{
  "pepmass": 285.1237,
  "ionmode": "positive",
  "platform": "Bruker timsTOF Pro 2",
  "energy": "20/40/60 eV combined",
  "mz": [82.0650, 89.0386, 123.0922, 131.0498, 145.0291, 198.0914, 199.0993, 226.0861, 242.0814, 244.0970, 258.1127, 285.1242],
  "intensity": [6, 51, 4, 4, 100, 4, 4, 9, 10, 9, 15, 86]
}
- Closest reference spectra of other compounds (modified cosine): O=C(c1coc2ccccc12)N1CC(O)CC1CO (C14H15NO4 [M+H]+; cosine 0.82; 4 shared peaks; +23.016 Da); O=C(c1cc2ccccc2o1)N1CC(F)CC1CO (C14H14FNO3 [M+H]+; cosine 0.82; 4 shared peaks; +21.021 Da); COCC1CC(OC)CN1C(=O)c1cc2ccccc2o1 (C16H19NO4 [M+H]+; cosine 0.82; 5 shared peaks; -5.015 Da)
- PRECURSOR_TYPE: [M+H-CH3OH]+
- If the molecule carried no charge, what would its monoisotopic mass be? 316.1423
- Candidate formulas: C17H20N2O4 (+1.0 ppm), C15H22F2N2OS (+1.7 ppm), C15H25O5P (-4.2 ppm), C12H20F4N2O3 (+5.2 ppm); 46 CHNOPSFCl formulas within 10 ppm
- Formula: C17H20N2O4
- Composition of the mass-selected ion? C16H17N2O3+
- Putative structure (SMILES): CNC(=O)C1(COC)CCCN1C(=O)c1cc2ccccc2o1
